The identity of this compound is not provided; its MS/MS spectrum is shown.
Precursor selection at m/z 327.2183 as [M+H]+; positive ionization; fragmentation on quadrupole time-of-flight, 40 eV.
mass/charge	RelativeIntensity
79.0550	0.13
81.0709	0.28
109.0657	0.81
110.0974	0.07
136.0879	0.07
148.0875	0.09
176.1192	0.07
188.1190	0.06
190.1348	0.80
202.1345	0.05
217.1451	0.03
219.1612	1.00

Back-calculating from [M+H]+, 327.2183 - 1.0073 yields a neutral mass of 326.2110 Da.
Searched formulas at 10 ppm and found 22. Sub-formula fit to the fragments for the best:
C19H26N4O +1.1 ppm, 100%
C16H27FN4O2 -2.4 ppm, 99%
C17H31N2O2P -4.0 ppm, 100%
C18H31ClN2O -4.5 ppm, 100%
Parsimony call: C19H26N4O (+1.1 ppm, RDBE 9) beats C17H31N2O2P, which covers the fragments equally but needs more heteroatom kinds.
Annotated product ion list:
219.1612 C12H19N4+, loss of C7H8O
190.1348 C11H16N3+, loss of C8H11NO
148.0875 C8H10N3+, loss of C11H17NO
110.0974 C7H12N+, loss of C12H15N3O
109.0657 C7H9O+, loss of C12H18N4
81.0709 C6H9+, loss of C13H18N4O
79.0550 C6H7+, loss of C13H20N4O
Proposed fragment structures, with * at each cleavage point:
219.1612 *N1CC(c2nc(C3CC3)n[nH]2)C(C2CC2)C1
110.0974 *C1CN(*)CC1C1CC1
109.0657 *C(=O)C=C1CCCC1
81.0709 *C=C1CCCC1
Verdict: O=C(C=C1CCCC1)N1CC(c2nc(C3CC3)n[nH]2)C(C2CC2)C1 (formula C19H26N4O).
